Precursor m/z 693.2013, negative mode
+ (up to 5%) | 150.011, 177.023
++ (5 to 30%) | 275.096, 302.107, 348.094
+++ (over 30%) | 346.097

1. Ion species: [2M-H]-
2. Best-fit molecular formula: C17H18ClN3O3
3. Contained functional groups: carboxylic acid, amide, benzene ring, pyrrolidine, pyrazole, aryl chloride
4. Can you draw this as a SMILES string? CC1CN(C(=O)c2cnn(-c3ccccc3Cl)c2)CC1(C)C(=O)O
5. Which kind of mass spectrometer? Bruker timsTOF Pro 2
6. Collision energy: stepped 20/40/60 eV
7. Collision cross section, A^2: 248.4
